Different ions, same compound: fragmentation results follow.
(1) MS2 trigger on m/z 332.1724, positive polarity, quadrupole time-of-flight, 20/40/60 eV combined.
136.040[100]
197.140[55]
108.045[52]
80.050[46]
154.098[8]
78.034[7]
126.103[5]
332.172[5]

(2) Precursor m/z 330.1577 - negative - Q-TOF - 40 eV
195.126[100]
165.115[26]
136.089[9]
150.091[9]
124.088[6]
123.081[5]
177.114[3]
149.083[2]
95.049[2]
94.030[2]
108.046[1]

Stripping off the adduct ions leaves 331.1651 from 332.1724 as [M+H]+, 331.1650 from 330.1577 as [M-H]-.
Give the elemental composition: C16H21N5O3
What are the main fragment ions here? from the [M-H]- precursor, 195.126 C9H15N4O-; 165.115 C8H13N4-; 136.089 C7H10N3-; 124.088 C6H10N3-
Canonical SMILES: c1cccn(CC(=O)N2CCOC(c3nc(CCC)n[nH]3)C2)c1=O
What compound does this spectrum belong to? 1-{2-oxo-2-[2-(3-propyl-1H-1,2,4-triazol-5-yl)morpholin-4-yl]ethyl}-1,2-dihydropyridin-2-one
